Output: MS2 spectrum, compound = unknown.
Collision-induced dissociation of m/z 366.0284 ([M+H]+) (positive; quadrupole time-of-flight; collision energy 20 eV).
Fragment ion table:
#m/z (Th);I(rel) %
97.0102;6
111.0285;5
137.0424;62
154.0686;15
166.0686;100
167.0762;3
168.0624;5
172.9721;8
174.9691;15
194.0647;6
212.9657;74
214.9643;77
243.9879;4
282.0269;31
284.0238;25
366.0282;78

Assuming [M+H]+, subtracting the adduct gives 366.0284 - 1.0073 = 365.0211 Da for the neutral.
Allowing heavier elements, C15H16BrN3OS fits at +3.8 ppm (RDBE 9).
MS2 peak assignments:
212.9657 C7H6BrN2O+, loss of C8H11NS
194.0647 C10H12NOS+, loss of C5H5BrN2
172.9721 C5H6BrN2+, loss of C10H11NOS
166.0686 C9H12NS+, loss of C6H5BrN2O
154.0686 C8H12NS+, loss of C7H5BrN2O
137.0424 C8H9S+, loss of C7H8BrN3O
97.0102 C5H5S+, loss of C10H12BrN3O
Assign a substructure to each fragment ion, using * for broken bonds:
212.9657 *CC(=O)Nc1ccc(Br)cn1
194.0647 *C(=O)CN1CCCC1c1cccs1
172.9721 *Nc1ccc(Br)cn1
166.0686 *CN1CCCC1c1cccs1
These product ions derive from c1(NC(=O)CN2CCCC2c2cccs2)ccc(Br)cn1, molecular formula C15H16BrN3OS.
